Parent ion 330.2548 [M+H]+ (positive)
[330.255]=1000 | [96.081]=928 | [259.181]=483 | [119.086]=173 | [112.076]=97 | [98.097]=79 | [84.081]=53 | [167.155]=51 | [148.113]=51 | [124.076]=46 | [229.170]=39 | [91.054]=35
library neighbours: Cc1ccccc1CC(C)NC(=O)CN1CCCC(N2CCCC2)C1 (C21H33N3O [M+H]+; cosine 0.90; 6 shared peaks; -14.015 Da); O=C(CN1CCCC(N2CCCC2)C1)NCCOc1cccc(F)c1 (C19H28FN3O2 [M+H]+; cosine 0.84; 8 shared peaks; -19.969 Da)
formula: C20H31N3O
precursor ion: C20H32N3O+
diagnostic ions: 91.054 = benzyl/tropylium
rdbe: 7
smiles: Cc1ccccc1CCNC(=O)CN1CCCC1CN1CCCC1
instrument: Bruker timsTOF Pro 2
collision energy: stepped 20/40/60 eV
ccs: 177.5
